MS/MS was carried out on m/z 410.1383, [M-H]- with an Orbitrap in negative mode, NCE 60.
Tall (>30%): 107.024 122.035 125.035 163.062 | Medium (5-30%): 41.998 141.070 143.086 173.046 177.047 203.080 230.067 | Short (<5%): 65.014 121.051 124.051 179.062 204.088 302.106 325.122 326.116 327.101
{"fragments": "230.067 C10H8N5O2-; 122.035 C5H4N3O-; 107.024 C5H3N2O-", "formula": "C21H22ClN5O2", "rdbe": "13", "smiles": "Cc1cc(NC(=O)C2(c3ccc(Cl)cc3)CCCC2)n(-c2nc(=O)cc(C)[nH]2)n1"}
